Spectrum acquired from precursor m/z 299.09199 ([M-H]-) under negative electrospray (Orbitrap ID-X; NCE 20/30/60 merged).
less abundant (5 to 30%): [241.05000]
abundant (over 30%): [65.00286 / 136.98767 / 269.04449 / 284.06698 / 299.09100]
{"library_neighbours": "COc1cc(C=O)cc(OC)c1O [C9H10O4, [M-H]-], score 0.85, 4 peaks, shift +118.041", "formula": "C17H16O5", "fragments": "284.06698 C16H12O5-, 269.04449 C15H9O5-, 241.05000 C14H9O4-", "class": "Cinnamylphenols", "smiles": "COc1cc(O)c(O)c(OC)c1C(=O)C=Cc1ccccc1"}
